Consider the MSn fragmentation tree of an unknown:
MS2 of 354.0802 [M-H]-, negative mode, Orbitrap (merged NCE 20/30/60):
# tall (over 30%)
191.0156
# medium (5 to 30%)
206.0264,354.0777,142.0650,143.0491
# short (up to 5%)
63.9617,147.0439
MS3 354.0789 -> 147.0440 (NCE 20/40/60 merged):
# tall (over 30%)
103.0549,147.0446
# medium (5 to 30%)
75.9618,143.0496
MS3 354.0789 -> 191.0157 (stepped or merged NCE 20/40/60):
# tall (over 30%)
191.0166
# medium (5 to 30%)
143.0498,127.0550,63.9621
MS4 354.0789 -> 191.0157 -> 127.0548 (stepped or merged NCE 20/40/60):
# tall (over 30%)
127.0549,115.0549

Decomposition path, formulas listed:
C19H16NO4S- -(C10H9NO2S)-> C9H7O2-
Q: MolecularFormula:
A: C19H17NO4S
Q: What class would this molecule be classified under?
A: Organic acids and derivatives > Carboxylic acids and derivatives > Amino acids, peptides, and analogues
Q: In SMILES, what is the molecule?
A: O=C(O)C(Cc1ccccc1)NS(=O)(=O)c1ccc2ccccc2c1
